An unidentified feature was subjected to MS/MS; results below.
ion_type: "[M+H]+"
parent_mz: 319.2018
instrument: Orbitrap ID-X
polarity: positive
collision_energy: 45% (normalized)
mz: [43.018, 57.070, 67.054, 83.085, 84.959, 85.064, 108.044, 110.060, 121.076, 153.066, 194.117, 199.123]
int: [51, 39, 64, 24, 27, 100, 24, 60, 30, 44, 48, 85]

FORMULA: C18H26N2O3
SMILES: O=C(Nc1ccc(OCC2CCCO2)cc1)NC1CCCCC1
